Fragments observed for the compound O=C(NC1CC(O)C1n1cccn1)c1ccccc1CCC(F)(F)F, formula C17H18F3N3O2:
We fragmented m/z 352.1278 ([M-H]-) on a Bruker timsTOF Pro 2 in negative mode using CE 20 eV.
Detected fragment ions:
strong (>30%): 176.052 352.128 334.118
medium (5-30%): 332.123 196.058 312.116 242.080 314.111
